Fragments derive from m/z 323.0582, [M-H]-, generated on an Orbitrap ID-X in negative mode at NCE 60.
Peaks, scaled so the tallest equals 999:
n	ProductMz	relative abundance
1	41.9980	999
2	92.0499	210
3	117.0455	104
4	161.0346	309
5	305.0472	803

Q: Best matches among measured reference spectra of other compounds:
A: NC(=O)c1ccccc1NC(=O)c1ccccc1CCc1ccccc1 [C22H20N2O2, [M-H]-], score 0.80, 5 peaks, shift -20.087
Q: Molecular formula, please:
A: C18H13ClN2O2
Q: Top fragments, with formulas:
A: 305.0472 C18H10ClN2O-; 161.0346 C8H5N2O2-; 117.0455 C7H5N2-; 92.0499 C6H6N-; 41.9980 CNO-
Q: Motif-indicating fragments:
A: 41.9980 = cyanate
Q: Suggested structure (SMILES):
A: NC(=O)c1ccccc1NC(=O)c1cccc2c(Cl)cccc12
